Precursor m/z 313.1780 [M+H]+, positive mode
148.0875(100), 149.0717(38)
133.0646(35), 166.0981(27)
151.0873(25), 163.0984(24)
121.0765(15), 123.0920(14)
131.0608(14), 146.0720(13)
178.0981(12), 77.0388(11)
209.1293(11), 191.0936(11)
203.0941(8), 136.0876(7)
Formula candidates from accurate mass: C8H22ClFN10 (+1.8 ppm), C16H20N6O (+2.8 ppm), C15H24N2O5 (+7.1 ppm); 31 CHNOPSFCl formulas within 10 ppm. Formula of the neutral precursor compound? C16H20N6O. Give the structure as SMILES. CCc1nnc(C)cc1C(=O)N1CCCC1c1ccc(N)nn1. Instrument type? Bruker timsTOF Pro 2. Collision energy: 40 eV. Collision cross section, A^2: 171.2.
